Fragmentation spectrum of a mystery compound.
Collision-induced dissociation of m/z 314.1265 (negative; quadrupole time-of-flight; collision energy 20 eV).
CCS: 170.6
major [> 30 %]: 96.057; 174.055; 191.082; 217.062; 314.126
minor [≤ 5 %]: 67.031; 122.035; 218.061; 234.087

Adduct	[M-H]-
Precursor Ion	C15H16N5O3-
Fragments	217.062 C11H9N2O3-, 191.082 C10H11N2O2-, 174.055 C10H8NO2-, 96.057 C4H6N3-
Formula	C15H17N5O3
Smiles	CC(NC(=O)NCc1cc[nH]n1)c1ccc2c(c1)NC(=O)CO2
